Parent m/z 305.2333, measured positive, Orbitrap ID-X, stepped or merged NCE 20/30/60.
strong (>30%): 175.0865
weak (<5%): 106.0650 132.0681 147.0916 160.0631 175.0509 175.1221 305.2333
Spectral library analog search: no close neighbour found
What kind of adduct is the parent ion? [M+H]+
Formula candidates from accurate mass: C17H28N4O (-0.9 ppm), C16H32O5 (+3.4 ppm), C10H25FN10 (+4.1 ppm); 5 CHNOPSFCl formulas within 5 ppm
What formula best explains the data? C17H28N4O
Precursor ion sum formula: C17H29N4O+
Fragmentation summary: 175.0865 C10H11N2O+
Compound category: Organoheterocyclic compounds / Benzimidazoles
What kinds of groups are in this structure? secondary amine, tertiary amine, benzene ring, imidazole
Deduced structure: CCN(CC)CCCNCc1ccc2c(c1)n(C)c(=O)n2C
